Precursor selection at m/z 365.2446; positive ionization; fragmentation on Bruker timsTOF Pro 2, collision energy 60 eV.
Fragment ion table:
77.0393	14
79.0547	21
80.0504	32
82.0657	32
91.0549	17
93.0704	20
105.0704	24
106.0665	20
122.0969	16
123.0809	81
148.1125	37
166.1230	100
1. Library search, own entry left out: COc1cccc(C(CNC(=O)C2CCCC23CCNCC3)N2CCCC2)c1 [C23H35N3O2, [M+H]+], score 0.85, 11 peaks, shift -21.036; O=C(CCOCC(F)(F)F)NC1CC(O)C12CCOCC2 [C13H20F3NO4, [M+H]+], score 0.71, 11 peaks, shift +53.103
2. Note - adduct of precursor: [M+H]+
3. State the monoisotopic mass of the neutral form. 364.2362
4. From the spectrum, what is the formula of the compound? C20H32N2O4
5. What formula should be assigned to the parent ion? C20H33N2O4+
6. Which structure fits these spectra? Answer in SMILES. COC(=O)C1(CNC(=O)C2CCCC23CCNCC3)CC12CCOCC2
